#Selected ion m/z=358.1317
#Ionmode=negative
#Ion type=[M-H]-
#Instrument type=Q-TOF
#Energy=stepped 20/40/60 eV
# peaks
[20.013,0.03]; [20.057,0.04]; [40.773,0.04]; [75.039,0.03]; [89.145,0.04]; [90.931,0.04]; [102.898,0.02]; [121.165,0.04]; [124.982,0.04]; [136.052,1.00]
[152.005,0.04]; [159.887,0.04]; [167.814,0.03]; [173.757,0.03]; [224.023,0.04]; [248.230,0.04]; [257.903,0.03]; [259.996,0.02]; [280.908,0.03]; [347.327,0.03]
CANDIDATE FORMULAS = C17H18FN5O3 (-1.1 ppm), C11H20F3N5O5 (-7.5 ppm), C17H27ClNO3P (-7.6 ppm); 68 CHNOPSFCl formulas within 10 ppm
FORMULA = C17H18FN5O3
RDBE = 11
GROUPS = amide; benzene ring; imidazole; pyrimidine; aryl fluoride
NAME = 2-(1,3-dimethyl-2,6-dioxo-2,3,6,7-tetrahydro-1H-purin-7-yl)-N-[1-(4-fluorophenyl)ethyl]acetamide
SMILES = CC(NC(=O)Cn1cnc2c1c(=O)n(C)c(=O)n2C)c1ccc(F)cc1
